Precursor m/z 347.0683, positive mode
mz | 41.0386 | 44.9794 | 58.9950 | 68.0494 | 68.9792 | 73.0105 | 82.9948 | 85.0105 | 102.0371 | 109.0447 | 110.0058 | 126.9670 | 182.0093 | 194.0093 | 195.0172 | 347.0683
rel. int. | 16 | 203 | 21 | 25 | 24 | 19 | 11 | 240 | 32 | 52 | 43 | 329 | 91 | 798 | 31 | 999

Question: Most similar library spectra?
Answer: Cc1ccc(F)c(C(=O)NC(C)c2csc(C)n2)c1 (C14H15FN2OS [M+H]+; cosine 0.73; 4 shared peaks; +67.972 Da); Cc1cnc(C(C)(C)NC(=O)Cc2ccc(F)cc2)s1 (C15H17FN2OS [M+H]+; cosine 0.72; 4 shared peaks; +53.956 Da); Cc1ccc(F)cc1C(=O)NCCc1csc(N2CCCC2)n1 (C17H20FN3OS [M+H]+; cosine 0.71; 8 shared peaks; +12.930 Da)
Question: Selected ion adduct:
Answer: [M+H]+
Question: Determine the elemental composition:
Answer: C17H15FN2OS2
Question: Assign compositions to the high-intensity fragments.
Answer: 194.0093 C9H8NS2+; 182.0093 C8H8NS2+; 85.0105 C4H5S+
Question: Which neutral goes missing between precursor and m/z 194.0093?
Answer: C8H8FNO
Question: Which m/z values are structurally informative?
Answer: 109.0447 = fluorobenzyl
Question: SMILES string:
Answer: Cc1nc(-c2cccs2)sc1CNC(=O)Cc1ccccc1F
Question: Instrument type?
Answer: Orbitrap ID-X, MSn scans merged into one pseudo-MS2
Question: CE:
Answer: stepped or merged NCE 20/40/45/60
